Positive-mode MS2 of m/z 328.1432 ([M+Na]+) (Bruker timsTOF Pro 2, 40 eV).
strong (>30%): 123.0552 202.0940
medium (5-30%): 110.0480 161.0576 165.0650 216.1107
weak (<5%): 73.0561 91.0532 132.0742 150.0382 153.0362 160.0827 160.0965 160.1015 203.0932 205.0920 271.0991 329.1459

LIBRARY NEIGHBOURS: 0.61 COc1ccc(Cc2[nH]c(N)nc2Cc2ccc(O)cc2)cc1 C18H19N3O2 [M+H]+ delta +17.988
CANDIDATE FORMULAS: C16H20FN3O2 (+0.1 ppm), C17H24NO2P (-1.6 ppm), C11H21ClFN7 (+2.9 ppm); 21 CHNOPSFCl formulas within 10 ppm
FORMULA: C16H20FN3O2
PRECURSOR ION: C16H20FN3NaO2+
FRAGMENTS: 216.1107 C10H15N3NaO+; 202.0940 C9H13N3NaO+; 123.0552 C6H7N2O+
SMILES: CCC(CNC(=O)c1cc(C)n(C)n1)Oc1ccccc1F
